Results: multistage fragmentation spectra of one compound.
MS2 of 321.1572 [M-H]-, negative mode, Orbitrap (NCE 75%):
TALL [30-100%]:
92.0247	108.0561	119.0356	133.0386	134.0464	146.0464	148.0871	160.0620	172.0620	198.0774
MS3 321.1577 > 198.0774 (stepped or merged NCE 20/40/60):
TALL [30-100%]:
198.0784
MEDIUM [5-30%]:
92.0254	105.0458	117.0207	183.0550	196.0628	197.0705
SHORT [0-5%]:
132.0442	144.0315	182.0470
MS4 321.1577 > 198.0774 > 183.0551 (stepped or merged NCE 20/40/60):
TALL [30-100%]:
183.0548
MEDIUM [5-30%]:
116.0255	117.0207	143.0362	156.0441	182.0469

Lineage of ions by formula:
C16H17N8- -(C6H9N3)-> C10H8N5- -(CH3)-> C9H5N5-
Q: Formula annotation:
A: C16H18N8
Q: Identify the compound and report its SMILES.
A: Cc1cc(N2CC3CN(c4ncnc5nc[nH]c45)CC3C2)ncn1
Q: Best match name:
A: 6-[5-(6-methylpyrimidin-4-yl)-octahydropyrrolo[3,4-c]pyrrol-2-yl]-9H-purine
